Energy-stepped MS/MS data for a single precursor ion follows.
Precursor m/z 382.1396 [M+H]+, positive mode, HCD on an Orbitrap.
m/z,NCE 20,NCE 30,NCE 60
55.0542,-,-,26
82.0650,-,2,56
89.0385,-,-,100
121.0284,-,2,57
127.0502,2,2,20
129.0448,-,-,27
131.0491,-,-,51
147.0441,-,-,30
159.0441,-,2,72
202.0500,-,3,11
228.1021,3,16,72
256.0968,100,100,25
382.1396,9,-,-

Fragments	256.0968 C15H14NO3+; 228.1021 C14H14NO2+; 202.0500 C11H8NO3+; 147.0441 C9H7O2+; 131.0491 C9H7O+; 129.0448 C8H5N2+; 127.0502 C5H7N2O2+; 82.0650 C5H8N+
Formula	C20H19N3O5
Smiles	COc1cncc(OC2CCCN(C(=O)c3cc(=O)c4ccccc4o3)C2)n1
